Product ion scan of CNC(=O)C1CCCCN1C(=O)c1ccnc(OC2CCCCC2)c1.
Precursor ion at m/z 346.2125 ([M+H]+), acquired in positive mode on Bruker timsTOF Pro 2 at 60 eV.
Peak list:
ABUNDANT, > 30 % | 122.0244 [C6H4NO2+]; 94.0296 [C5H4NO+]
LESS ABUNDANT, 5–30 % | 205.0980 [C11H13N2O2+]
LOW ABUNDANCE, ≤ 5 % | 84.0813 [C5H10N+]
